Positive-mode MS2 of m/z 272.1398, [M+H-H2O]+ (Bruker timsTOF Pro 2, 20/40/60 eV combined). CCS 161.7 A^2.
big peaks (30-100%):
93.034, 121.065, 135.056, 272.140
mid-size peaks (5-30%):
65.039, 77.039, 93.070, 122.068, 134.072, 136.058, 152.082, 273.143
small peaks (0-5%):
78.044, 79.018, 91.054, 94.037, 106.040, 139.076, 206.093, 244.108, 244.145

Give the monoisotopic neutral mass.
289.1426
Which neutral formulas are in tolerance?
C15H19N3O3 (+1.5 ppm), C13H21F2N3S (+2.3 ppm), C14H24ClNO3 (-4.8 ppm), C8H16FN9O2 (+6.9 ppm); 19 CHNOPSFCl formulas within 10 ppm
What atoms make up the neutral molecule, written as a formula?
C15H19N3O3
Formula, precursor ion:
C15H18N3O2+
Annotate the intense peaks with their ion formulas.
135.056 C7H7N2O+, 134.072 C7H8N3+, 121.065 C8H9O+, 93.034 C6H5O+, 77.039 C6H5+
Q: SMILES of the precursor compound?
C1CC2CC1C(C(=O)O)C2NC(=O)c1cc2n(n1)CCC2
